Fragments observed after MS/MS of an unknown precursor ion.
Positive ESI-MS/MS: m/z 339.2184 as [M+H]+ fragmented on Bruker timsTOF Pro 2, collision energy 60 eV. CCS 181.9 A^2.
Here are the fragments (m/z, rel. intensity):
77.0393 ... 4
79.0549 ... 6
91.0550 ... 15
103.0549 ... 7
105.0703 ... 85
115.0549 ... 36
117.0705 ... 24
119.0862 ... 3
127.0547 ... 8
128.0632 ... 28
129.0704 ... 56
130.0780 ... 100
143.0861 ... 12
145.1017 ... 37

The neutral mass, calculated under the [M+H]+ assumption, is 339.2184 - 1.0073 = 338.2111 Da.
Formula: C20H26N4O, +1.4 ppm, RDBE 10 (one of 26 candidates at 10 ppm).
Candidate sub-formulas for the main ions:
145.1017 C11H13+, loss of C9H14N4O
130.0780 C10H10+, loss of C10H17N4O
129.0704 C10H9+, loss of C10H18N4O
128.0632 C10H8+, loss of C10H19N4O
117.0705 C9H9+, loss of C11H18N4O
115.0549 C9H7+, loss of C11H20N4O
105.0703 C8H9+, loss of C12H18N4O
Cleavage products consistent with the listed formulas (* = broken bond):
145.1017 *C1(c2cc(C)cc(C)c2)CC1
105.0703 *c1cc(C)cc(C)c1
ID: Cc1cc(C)cc(C2(C(=O)N3CCC(Cn4cncn4)CC3)CC2)c1  FORMULA: C20H26N4O
